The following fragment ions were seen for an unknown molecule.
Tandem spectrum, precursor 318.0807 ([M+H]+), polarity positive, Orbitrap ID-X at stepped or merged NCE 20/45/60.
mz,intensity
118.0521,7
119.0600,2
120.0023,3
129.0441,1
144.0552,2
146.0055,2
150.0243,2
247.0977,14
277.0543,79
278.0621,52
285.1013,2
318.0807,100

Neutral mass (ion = [M+H]+): 318.0807 - 1.0073 = 317.0734 Da.
Only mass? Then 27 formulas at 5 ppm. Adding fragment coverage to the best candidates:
C9H12F5N5S +0.2 ppm, 97%
C17H11N5S -0.3 ppm, 100%
C9H15N7O2S2 +1.8 ppm, 99%
C14H12FN5OS -3.9 ppm, 100%
Result: C17H11N5S (-0.3 ppm, RDBE 15). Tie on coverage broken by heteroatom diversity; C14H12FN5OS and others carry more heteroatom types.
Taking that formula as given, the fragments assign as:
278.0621 C15H10N4S+, loss of C2H2N
277.0543 C15H9N4S+, loss of C2H3N
247.0977 C15H11N4+, loss of C2HNS
Pieces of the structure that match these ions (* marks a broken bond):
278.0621 *Sc1nc2ccccc2c2nc(-c3ccccc3)nn12
277.0543 *Sc1nc2ccccc2c2nc(-c3ccccc3)nn12
247.0977 *c1nc2ccccc2c2nc(-c3ccccc3)nn12
The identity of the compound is c1(SCC#N)nc2ccccc2c2nc(-c3ccccc3)nn12, formula C17H11N5S.
